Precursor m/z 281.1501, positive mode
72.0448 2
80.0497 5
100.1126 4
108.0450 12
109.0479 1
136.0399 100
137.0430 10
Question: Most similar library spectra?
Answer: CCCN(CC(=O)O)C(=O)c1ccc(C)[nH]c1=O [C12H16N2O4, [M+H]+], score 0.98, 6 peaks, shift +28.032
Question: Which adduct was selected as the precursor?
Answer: [M+H]+
Question: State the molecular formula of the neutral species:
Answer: C14H20N2O4
Question: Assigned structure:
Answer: Cc1ccc(C(=O)OC(C)C(=O)NC(C)(C)C)c(=O)[nH]1
Question: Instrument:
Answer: Bruker timsTOF Pro 2
Question: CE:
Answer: 40 eV
Question: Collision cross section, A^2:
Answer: 167.0
